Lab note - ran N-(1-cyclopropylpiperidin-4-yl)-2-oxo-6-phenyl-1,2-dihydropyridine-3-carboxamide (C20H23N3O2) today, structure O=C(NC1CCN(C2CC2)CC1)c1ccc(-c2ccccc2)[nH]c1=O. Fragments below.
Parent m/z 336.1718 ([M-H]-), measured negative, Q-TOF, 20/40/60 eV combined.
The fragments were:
170.0611:43 213.0671:3 239.0819:3 308.1400:50 336.1711:100
Ion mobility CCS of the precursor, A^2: 194.1
